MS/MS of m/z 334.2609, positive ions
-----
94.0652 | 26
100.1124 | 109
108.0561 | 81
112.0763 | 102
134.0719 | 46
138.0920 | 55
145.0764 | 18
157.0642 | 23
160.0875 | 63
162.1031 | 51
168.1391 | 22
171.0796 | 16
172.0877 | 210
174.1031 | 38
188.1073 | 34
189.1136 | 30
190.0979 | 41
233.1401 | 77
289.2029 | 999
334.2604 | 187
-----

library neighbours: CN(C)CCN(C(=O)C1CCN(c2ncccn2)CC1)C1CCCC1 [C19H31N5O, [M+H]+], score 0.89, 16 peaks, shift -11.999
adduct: [M+H]+
candidate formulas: C18H31N5O (+2.3 ppm), C18H39NS2 (+3.7 ppm), C17H35NO5 (+6.3 ppm); 7 CHNOPSFCl formulas within 10 ppm
formula: C18H31N5O
groups: amide, tertiary amine, piperidine, pyrimidine
smiles: CC(C)CN(CCN(C)C)C(=O)C1CCN(c2ncccn2)CC1
name: N-[2-(dimethylamino)ethyl]-N-(2-methylpropyl)-1-(pyrimidin-2-yl)piperidine-4-carboxamide
instrument: Bruker timsTOF Pro 2
collision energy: 20/40/60 eV combined
ccs: 189.9
